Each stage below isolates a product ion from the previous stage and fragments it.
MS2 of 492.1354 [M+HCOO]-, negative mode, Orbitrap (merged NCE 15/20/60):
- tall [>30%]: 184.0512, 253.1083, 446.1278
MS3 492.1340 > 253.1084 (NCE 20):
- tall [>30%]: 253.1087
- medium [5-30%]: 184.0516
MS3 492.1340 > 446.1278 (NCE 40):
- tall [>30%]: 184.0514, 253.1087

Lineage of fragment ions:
C24H22N5O5S- -(CH2O2)-> C23H20N5O3S-
1. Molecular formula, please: C23H21N5O3S
2. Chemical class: Organoheterocyclic compounds > Diazinanes > Piperazines
3. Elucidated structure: S=C(NCc1ccc2c(c1)OCO2)N1CCN(c2ncnc3c2oc2ccccc23)CC1
4. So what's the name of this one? Amuvatinib
